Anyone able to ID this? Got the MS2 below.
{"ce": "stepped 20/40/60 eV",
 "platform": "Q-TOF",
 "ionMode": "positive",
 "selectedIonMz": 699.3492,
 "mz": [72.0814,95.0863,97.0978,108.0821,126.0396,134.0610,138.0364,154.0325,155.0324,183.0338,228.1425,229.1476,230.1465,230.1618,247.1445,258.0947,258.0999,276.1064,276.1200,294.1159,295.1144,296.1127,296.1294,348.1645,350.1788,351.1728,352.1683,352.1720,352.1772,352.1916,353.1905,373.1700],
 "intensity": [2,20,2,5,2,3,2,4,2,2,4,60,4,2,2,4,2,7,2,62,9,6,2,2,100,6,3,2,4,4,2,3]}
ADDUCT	[2M+H]+
FORMULA	C19H27NO3S
SMILES	CC(C)(C)S(=O)(=O)Cc1cccc(NC(=O)CC2=CCCCC2)c1
